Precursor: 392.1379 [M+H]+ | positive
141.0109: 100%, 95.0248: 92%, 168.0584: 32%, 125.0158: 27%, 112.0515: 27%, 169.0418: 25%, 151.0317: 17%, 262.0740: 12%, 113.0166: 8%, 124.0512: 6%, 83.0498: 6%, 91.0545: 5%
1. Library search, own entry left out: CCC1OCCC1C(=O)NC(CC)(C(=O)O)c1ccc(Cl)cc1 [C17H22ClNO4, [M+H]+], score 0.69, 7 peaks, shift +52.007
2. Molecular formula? C19H22ClN3O4
3. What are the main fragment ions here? 168.0584 C9H11ClN+, 141.0109 C7H6ClO+, 95.0248 C4H3N2O+
4. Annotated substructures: carboxylic acid; amide; benzene ring; pyrazole; aryl chloride
5. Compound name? 2-(4-chlorophenyl)-2-{[1-(oxan-4-yl)-1H-pyrazol-3-yl]formamido}butanoic acid
6. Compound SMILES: CCC(NC(=O)c1ccn(C2CCOCC2)n1)(C(=O)O)c1ccc(Cl)cc1
7. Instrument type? Bruker timsTOF Pro 2
8. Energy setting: 40 eV
9. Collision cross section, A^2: 194.2
